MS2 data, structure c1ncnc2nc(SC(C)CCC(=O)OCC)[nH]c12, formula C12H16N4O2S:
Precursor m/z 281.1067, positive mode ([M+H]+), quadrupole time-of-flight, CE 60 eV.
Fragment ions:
MAJOR (> 30 %) at m/z 126.013, 153.024 [C5H5N4S+].
MODERATE (5–30 %) at m/z 83.050 [C5H7O+], 94.041, 95.048 [C6H7O+], 99.002, 101.060 [C5H9O2+], 108.986, 111.002, 135.997 [C5H2N3S+].
MINOR (≤ 5 %) at m/z 71.991, 82.040, 121.053.
CCS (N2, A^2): 166.0
